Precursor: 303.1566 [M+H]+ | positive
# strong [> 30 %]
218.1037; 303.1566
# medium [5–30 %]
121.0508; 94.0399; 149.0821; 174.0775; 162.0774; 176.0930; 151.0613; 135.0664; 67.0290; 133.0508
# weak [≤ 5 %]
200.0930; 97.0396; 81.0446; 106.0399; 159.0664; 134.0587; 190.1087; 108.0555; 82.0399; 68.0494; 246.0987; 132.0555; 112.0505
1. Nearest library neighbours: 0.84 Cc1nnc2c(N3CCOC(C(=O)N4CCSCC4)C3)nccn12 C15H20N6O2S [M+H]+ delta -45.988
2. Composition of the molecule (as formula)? C14H18N6O2
3. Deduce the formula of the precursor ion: C14H19N6O2+
4. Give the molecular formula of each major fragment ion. 218.1037 C10H12N5O+, 174.0775 C8H8N5+, 121.0508 C5H5N4+
5. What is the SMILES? Cc1nnc2c(N3CCOC(C(=O)NC4CC4)C3)nccn12
6. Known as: N-cyclopropyl-4-{3-methyl-[1,2,4]triazolo[4,3-a]pyrazin-8-yl}morpholine-2-carboxamide
7. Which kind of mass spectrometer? Orbitrap ID-X, MSn scans merged into one pseudo-MS2
8. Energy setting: merged NCE 20/30/40/60
